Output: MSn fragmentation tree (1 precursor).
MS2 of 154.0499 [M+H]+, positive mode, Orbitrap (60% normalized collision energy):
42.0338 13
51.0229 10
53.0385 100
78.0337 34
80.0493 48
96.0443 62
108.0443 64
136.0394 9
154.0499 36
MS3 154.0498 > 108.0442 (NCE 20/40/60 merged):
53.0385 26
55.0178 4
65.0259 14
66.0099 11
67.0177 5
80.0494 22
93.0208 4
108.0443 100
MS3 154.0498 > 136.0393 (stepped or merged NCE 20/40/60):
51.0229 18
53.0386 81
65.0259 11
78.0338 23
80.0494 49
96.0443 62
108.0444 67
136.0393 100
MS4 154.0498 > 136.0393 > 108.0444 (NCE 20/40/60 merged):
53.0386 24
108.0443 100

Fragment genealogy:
C7H8NO3+ -(CH2O2)-> C6H6NO+
C7H8NO3+ -(H2O)-> C7H6NO2+ -(CO)-> C6H6NO+
Which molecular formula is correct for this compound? C7H7NO3
2D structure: Cn1cccc(C(=O)O)c1=O
